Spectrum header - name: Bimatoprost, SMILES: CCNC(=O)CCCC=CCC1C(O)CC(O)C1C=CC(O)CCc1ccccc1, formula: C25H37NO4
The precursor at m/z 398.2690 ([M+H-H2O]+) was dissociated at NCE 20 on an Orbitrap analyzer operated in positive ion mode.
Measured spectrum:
46.0651 (100%)(C2H8N+)  91.0541 (30%)(C7H7+)  105.0698 (17%)(C8H9+)  114.0913 (22%)(C6H12NO+)  117.0698 (41%)(C9H9+)  128.1069 (22%)(C7H14NO+)  131.0854 (65%)(C10H11+)  143.0854 (23%)(C11H11+)  156.1018 (13%)  158.1174 (32%)  171.1169 (13%)(C13H15+)  187.1117 (17%)(C13H15O+)  196.1694 (38%)(C12H22NO+)  207.1168 (15%)(C16H15+)  232.1696 (14%)(C15H22NO+)  275.1792 (31%)(C21H23+)  291.1740 (13%)(C21H23O+)  317.1897 (40%)(C23H25O+)  336.2321 (14%)(C23H30NO+)  362.2474 (43%)(C25H32NO+)
